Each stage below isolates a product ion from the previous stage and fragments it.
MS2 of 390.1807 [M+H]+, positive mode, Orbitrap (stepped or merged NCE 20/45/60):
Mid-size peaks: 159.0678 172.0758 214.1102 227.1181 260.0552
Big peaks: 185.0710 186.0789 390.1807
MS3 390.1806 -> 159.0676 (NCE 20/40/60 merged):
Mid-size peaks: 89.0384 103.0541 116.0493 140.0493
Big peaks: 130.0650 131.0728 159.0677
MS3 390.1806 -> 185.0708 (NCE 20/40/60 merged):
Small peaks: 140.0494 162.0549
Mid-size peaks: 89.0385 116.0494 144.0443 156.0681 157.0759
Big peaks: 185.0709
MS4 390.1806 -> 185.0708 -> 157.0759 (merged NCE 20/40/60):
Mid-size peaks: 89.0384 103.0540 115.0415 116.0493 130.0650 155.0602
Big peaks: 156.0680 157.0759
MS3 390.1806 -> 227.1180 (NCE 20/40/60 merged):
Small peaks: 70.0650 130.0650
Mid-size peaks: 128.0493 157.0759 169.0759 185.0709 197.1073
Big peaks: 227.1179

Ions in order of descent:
C23H24N3O3+ -(C13H15N2O2)-> C10H9NO+
C23H24N3O3+ -(C12H15NO2)-> C11H9N2O+ -(CO)-> C10H9N2+
C23H24N3O3+ -(C9H9NO2)-> C14H15N2O+
FORMULA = C23H23N3O3
SMILES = CC(=O)c1ccc(NC(=O)COc2cccc3ccc(N4CCCC4)nc23)cc1
